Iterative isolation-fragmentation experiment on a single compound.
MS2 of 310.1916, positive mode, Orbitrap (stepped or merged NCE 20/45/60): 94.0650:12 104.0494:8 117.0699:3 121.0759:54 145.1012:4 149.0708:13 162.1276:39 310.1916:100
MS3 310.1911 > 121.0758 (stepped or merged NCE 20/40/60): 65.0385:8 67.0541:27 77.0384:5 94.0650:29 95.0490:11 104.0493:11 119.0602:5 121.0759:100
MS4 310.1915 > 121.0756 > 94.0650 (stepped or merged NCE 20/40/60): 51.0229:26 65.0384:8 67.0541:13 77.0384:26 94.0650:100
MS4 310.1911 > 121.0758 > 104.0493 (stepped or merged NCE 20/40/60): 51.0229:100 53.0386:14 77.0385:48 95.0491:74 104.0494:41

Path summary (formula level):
C19H24N3O+ -(C12H15NO)-> C7H9N2+ -(CHN)-> C6H8N+
C19H24N3O+ -(C12H15NO)-> C7H9N2+ -(H3N)-> C7H6N+
1. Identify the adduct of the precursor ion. [M+H]+
2. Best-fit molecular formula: C19H23N3O
3. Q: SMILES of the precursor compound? O=C(C1CCc2nc[nH]c2C1)N1CCC(Cc2ccccc2)C1
